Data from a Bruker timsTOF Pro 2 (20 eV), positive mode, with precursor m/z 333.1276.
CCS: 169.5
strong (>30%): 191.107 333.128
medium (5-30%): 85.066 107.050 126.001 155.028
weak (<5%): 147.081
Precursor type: [M+H]+
Formula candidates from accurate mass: C10H26ClN4O2PS (+0.2 ppm), C11H26Cl2N4OS (-0.3 ppm), C17H20N2O3S (+2.6 ppm); 75 CHNOPSFCl formulas within 10 ppm
Elemental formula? C17H20N2O3S
Structural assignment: Cc1ncsc1C(=O)NCc1ccc(OCC2CCCO2)cc1
